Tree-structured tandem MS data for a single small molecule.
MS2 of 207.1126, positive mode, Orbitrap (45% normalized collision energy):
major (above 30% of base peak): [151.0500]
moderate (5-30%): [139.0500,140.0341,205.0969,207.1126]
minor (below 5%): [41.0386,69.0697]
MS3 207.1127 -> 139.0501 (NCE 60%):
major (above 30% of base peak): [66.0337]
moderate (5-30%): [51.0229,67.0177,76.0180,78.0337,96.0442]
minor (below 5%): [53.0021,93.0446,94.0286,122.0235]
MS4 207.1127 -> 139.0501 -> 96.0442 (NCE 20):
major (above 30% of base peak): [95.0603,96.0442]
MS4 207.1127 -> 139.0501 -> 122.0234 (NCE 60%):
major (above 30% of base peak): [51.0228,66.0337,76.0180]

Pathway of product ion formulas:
C11H15N2O2+ -(C5H8)-> C6H7N2O2+ -(CHNO)-> C5H6NO+
C11H15N2O2+ -(C5H8)-> C6H7N2O2+ -(H3N)-> C6H4NO2+
1. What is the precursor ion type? [M+H]+
2. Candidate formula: C11H14N2O2
3. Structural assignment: CC1CCN(c2cc(C(=O)O)ccn2)C1
